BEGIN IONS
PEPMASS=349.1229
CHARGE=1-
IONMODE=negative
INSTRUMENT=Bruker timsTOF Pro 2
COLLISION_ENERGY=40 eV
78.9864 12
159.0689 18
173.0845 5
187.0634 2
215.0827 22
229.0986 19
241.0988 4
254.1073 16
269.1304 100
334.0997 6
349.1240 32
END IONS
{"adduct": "[M-H]-", "neutral_mass": "350.1300", "precursor_ion": "C17H21N2O4S-", "formula": "C17H22N2O4S", "smiles": "C(=O)(c1ccc2c(c1)C(C)(C)C(=O)N2)N1CCCC(S(C)(=O)=O)C1"}
